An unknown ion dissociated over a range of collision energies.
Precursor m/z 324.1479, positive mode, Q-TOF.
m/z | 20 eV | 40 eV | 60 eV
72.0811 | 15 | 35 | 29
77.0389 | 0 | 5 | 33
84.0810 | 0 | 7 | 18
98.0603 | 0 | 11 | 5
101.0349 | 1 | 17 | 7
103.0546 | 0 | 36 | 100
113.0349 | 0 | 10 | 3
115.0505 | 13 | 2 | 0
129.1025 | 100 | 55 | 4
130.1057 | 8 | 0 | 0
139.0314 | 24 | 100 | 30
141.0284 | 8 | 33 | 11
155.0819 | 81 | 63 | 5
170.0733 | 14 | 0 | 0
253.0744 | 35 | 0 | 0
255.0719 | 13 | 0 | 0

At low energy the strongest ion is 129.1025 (C6H13N2O+), but at high energy 103.0546 (C8H7+) outgrows it.
{"adduct": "[M+H]+", "fragments": "253.0744 C12H14ClN2O2+, 170.0733 C9H13ClN+, 155.0819 C7H11N2O2+, 139.0314 C8H8Cl+, 129.1025 C6H13N2O+, 115.0505 C4H7N2O2+, 113.0349 C4H5N2O2+, 103.0546 C8H7+", "formula": "C16H22ClN3O2", "smiles": "CC(c1cccc(Cl)c1)N(C)C(=O)NCC(=O)N1CCCC1"}
